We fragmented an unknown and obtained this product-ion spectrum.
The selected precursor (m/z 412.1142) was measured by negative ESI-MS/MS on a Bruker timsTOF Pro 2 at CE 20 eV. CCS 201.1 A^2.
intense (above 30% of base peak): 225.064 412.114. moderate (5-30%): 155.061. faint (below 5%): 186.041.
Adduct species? [M-H]-
Neutral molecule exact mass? 413.1212
Formula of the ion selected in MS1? C19H13F3N7O-
Precursor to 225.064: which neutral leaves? C8H5N5O
State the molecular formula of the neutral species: C19H14F3N7O
SMILES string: Cc1cccc(-n2ncc(C(=O)Nc3ccc(-n4nccn4)nc3)c2C(F)(F)F)c1
